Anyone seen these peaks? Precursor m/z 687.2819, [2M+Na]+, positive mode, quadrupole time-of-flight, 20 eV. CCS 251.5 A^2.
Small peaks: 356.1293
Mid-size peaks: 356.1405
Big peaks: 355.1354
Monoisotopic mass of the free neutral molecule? 332.1460. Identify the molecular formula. C14H19F3N4O2. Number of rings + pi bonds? 6.
